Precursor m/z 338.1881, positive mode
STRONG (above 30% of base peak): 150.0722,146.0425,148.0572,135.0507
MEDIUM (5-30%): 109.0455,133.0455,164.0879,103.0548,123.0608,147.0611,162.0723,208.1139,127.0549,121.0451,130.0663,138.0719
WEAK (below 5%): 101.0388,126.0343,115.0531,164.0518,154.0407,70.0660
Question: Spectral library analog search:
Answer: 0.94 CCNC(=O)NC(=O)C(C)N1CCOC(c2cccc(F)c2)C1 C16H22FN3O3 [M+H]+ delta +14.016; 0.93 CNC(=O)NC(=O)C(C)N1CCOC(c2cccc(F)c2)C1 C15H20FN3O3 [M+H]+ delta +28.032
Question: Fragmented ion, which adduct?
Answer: [M+H]+
Question: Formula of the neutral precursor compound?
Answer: C17H24FN3O3
Question: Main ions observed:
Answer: 150.0722 C9H9FN+; 148.0572 C9H7FN+; 146.0425 C9H5FN+; 133.0455 C9H6F+; 109.0455 C7H6F+
Question: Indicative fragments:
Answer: 109.0455 = fluorobenzyl
Question: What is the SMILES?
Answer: CC(C)NC(=O)NC(=O)C(C)N1CCOC(c2cccc(F)c2)C1
Question: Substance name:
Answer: 1-{2-[2-(3-fluorophenyl)morpholin-4-yl]propanoyl}-3-(propan-2-yl)urea
Question: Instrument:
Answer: Bruker timsTOF Pro 2
Question: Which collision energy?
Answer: 60 eV
Question: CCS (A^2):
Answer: 185.0
